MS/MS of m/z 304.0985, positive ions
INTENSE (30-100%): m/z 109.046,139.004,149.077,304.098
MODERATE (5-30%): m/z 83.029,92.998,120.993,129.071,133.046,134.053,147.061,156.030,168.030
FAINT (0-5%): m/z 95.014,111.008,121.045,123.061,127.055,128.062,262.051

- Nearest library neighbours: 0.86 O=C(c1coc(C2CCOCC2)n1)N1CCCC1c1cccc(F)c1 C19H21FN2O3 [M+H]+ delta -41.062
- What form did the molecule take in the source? [M+H]+
- Chemical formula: C16H14FNO4
- Sum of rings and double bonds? 10
- Enter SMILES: O=C(O)c1coc(C(=O)NCC2(c3ccccc3F)CC2)c1
- Instrument: Bruker timsTOF Pro 2
- Collision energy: stepped 20/40/60 eV
- CCS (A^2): 168.8
